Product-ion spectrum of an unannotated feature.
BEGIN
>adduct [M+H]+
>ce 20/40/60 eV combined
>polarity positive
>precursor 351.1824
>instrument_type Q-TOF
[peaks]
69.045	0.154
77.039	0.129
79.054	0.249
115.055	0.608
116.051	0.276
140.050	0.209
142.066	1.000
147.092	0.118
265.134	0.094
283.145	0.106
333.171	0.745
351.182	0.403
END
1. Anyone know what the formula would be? C20H22N4O2
2. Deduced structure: N#Cc1cccc(C2(C(=O)NC3CC(Cn4cccn4)CC3O)CC2)c1
